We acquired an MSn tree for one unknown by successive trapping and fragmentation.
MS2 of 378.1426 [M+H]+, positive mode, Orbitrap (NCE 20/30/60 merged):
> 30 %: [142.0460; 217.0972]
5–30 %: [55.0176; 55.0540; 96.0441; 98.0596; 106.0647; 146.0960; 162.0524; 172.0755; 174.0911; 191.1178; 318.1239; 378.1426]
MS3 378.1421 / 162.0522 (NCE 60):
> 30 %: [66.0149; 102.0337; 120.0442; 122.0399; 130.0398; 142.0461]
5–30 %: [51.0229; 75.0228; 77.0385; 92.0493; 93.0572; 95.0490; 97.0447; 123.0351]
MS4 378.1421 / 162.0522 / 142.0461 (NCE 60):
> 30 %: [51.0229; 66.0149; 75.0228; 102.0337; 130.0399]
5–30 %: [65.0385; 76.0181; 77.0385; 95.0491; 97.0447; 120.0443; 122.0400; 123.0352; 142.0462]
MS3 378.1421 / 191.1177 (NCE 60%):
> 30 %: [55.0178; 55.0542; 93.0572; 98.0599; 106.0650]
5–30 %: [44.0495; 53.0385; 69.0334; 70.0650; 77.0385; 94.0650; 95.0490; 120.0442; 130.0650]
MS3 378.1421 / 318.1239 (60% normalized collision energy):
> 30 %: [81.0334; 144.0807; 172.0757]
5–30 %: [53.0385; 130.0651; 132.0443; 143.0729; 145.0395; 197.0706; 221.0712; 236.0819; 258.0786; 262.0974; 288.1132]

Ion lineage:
C19H19F3N3O2+, minus C12H12N2O2 gives C7H7F3N+, minus FH gives C7H6F2N+
C19H19F3N3O2+, minus C8H4F3NO gives C11H15N2O+
C19H19F3N3O2+, minus F3H3 gives C19H16N3O2+
Assigned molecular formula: C19H18F3N3O2
Give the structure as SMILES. O=C(NCC1CC(=O)N(c2ccccc2)C1)Nc1ccccc1C(F)(F)F
